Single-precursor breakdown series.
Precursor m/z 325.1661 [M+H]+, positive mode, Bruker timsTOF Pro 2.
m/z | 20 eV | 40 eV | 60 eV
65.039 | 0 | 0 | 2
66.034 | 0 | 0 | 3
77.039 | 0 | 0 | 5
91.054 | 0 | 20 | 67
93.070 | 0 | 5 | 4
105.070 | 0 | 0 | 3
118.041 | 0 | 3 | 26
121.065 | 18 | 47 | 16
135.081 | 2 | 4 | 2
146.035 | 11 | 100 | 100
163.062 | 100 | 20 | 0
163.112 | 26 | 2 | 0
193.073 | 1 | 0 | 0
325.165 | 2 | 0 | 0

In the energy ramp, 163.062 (C7H7N4O+) starts as the base peak and 146.035 (C7H4N3O+) ends as it.
Determine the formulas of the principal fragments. 163.112 C11H15O+; 163.062 C7H7N4O+; 146.035 C7H4N3O+; 121.065 C8H9O+; 118.041 C6H4N3+; 91.054 C7H7+
MolecularFormula: C18H20N4O2
Structure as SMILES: COc1ccccc1CC(C)(C)NC(=O)c1cn2cccnc2n1
